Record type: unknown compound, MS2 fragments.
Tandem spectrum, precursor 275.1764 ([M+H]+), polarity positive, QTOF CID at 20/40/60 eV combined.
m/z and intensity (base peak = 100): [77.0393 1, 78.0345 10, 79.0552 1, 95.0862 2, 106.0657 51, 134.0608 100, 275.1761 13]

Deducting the [M+H]+ adduct from the precursor gives 275.1764 - 1.0073 = 274.1691 Da.
Formula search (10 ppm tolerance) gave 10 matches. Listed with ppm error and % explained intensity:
C9H22N8S +1.1 ppm, 39%
C16H22N2O2 +3.6 ppm, 100%
C11H23ClN6 +6.8 ppm, 62%
C11H20F2N6 -9.6 ppm, 39%
Consensus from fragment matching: C16H22N2O2 (+3.6 ppm error, RDBE 7).
Here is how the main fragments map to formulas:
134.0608 C8H8NO+, loss of C8H15NO
106.0657 C7H8N+, loss of C9H15NO2
78.0345 C5H4N+, loss of C11H19NO2
Which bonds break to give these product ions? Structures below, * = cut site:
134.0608 *C(=O)CCc1ccccn1
106.0657 *CCc1ccccn1
78.0345 *c1ccccn1
ID: O=C(CCc1ccccn1)NCC12CCCC1OCC2  FORMULA: C16H22N2O2
